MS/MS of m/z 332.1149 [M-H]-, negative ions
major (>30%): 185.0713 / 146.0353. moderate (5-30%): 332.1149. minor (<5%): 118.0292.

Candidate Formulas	C18H15N5O2 (-1.2 ppm), C11H20F4N3O2P (-2.3 ppm), C12H20ClF4N3O (-2.8 ppm), C15H21F2NO3S (+3.5 ppm), C14H24Cl2F3N (-4.8 ppm); 31 CHNOPSFCl formulas within 5 ppm
Formula	C18H15N5O2
Smiles	O=C(NCCn1nnc2ccccc2c1=O)c1c[nH]c2ccccc12
Instrument	Orbitrap ID-X
Collision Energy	20% (normalized)
